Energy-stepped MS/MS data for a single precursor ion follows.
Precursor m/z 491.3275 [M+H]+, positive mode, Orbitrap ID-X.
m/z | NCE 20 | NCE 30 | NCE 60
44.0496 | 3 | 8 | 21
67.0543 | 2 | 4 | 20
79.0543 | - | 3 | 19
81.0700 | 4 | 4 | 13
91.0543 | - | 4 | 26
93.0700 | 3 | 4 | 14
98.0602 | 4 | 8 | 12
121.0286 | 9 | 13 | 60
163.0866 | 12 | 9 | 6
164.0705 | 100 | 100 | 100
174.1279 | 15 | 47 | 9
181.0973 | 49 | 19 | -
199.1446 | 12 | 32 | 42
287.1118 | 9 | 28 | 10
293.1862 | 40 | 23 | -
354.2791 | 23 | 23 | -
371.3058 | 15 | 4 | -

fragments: 371.3058 C24H39N2O+, 354.2791 C24H36NO+, 181.0973 C9H13N2O2+, 174.1279 C12H16N+, 164.0705 C9H10NO2+, 163.0866 C9H11N2O+, 121.0286 C7H5O2+, 98.0602 C5H8NO+
formula: C31H42N2O3
class: Benzene and substituted derivatives / Benzoic acids and derivatives
smiles: CCC=CCC=CCC=CCC=CCC=CCC=CCCC(=O)NCCNC(=O)c1ccccc1O
name: Edasalonexent
